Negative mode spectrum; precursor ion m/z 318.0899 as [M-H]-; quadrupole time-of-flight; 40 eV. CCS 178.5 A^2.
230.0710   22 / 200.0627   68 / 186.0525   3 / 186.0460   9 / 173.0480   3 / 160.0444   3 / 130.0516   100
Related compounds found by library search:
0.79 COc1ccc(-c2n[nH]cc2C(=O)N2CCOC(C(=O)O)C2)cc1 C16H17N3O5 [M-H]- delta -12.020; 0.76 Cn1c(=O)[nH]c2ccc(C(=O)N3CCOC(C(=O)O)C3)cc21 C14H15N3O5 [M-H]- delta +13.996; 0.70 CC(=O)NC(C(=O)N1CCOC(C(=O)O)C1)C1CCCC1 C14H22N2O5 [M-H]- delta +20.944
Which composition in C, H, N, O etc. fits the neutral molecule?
C15H14FN3O4
Fragmentation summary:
200.0627 C11H7FN3-, 186.0460 C10H5FN3-, 160.0444 C9H5FN2-, 130.0516 C5H8NO3-
Assigned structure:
OC(=O)C1CN(C(=O)c2c[nH]nc2-c2ccc(F)cc2)CCO1
What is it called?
4-[3-(4-fluorophenyl)-1H-pyrazole-4-carbonyl]morpholine-2-carboxylic acid
